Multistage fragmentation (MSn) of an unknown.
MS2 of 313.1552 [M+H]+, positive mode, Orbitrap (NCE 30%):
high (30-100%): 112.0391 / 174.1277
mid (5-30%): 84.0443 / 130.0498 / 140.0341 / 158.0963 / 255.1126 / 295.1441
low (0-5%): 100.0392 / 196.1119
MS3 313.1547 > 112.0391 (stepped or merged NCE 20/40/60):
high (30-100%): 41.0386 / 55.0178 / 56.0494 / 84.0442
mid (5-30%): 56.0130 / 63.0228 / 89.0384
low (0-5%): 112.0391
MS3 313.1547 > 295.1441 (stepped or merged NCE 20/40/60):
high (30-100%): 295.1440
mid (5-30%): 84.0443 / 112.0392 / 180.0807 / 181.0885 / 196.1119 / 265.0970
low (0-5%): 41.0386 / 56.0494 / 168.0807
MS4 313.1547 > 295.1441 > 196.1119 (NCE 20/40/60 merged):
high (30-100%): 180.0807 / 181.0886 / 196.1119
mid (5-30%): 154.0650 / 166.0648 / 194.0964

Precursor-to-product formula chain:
C18H21N2O3+ -(C13H15NO)-> C5H6NO2+
C18H21N2O3+ -(H2O)-> C18H19N2O2+ -(C4H5NO2)-> C14H14N+
Anyone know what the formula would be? C18H20N2O3
SMILES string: CC1=CC(C)(C)N(C(=O)CN2C(=O)CCC2=O)c2ccccc21
